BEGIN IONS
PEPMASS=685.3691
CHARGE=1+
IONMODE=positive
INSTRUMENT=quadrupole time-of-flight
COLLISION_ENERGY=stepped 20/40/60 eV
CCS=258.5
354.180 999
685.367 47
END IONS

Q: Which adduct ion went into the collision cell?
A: [2M+Na]+
Q: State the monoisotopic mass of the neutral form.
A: 331.1896
Q: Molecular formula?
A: C18H25N3O3
Q: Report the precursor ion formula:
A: C36H50N6NaO6+
Q: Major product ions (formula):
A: 354.180 C18H25N3NaO3+
Q: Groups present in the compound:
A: amide; methoxy; benzene ring; imidazole
Q: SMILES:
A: O=C(Nc1nc2ccccc2n1CCOC)C1CCCOC1CC
